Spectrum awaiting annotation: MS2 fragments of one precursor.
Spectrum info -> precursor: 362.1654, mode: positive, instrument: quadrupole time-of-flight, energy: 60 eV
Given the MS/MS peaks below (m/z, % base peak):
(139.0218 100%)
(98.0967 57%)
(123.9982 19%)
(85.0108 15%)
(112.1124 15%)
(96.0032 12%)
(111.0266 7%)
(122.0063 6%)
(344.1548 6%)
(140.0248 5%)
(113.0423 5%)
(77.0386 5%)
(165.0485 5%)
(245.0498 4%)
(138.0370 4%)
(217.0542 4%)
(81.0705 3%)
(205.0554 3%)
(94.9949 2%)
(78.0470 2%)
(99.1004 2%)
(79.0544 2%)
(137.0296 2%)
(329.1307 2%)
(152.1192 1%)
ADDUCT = [M+H]+
NEUTRAL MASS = 361.1572
PRECURSOR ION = C17H24N5O2S+
FRAGMENTS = 139.0218 C7H7OS+, 112.1124 C7H14N+, 98.0967 C6H12N+, 96.0032 C5H4S+, 85.0108 C4H5S+
FORMULA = C17H23N5O2S
RDBE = 9
GROUPS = amide, thiophene
SMILES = CCc1ccc(C(=O)Nc2ncn(CC(=O)N3CCCCCC3)n2)s1
